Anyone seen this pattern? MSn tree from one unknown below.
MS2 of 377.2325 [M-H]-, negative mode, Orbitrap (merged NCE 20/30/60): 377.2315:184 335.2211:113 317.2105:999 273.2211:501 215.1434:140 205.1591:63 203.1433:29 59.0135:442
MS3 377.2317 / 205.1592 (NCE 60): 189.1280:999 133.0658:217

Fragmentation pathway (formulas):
C22H33O5-, minus C8H12O4 gives C14H21O-
- Assigned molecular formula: C22H34O5
- Deduced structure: CC(=O)OC1C(=O)C(C)=C(CCC(C)CC(=O)O)C2(C)CCCC(C)(C)C12
